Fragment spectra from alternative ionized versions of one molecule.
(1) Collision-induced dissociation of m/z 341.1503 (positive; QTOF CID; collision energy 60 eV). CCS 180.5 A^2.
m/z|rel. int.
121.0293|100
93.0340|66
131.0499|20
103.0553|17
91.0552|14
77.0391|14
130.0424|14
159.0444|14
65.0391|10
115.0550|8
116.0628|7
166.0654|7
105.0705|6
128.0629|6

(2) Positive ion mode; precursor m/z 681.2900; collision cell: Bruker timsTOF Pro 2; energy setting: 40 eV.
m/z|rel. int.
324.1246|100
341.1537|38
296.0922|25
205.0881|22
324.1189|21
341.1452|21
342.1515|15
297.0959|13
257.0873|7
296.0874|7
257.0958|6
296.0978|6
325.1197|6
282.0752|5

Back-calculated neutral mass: 340.1430 from 341.1503 as [M+H]+, 340.1414 from 681.2900 as [2M+H]+.
{"formula": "C19H20N2O4", "fragments": "from the [M+H]+ precursor, 131.0499 C9H7O+, 121.0293 C7H5O2+, 103.0553 C8H7+, 93.0340 C6H5O+, 91.0552 C7H7+", "smiles": "NC(=O)c1cccc(NC(=O)c2cccc(OCC3CCCO3)c2)c1"}
